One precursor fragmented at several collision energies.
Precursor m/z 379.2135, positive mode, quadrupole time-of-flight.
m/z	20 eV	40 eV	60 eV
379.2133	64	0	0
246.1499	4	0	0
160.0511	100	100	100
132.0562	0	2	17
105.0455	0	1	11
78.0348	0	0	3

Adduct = [M+H]+
Fragments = 160.0511 C8H6N3O+; 132.0562 C7H6N3+
Formula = C22H26N4O2
Smiles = n1c(C)ccn2ncc(C(=O)N(CCc3ccc(C)cc3)CC3CCCO3)c12
Name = 5-methyl-N-[2-(4-methylphenyl)ethyl]-N-[(oxolan-2-yl)methyl]pyrazolo[1,5-a]pyrimidine-3-carboxamide
